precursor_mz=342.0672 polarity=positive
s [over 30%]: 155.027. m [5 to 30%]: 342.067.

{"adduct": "[M+H]+", "neutral_mass": "341.0601", "formula": "C14H16ClN3O3S", "fragments": "155.027 C6H7N2OS+", "groups": "amide, methoxy, thioether, benzene ring, imidazole, aryl chloride", "smiles": "COc1cc(OC)c(NC(=O)CSc2nccn2C)cc1Cl", "instrument": "Orbitrap ID-X", "collision_energy": "NCE 20%"}
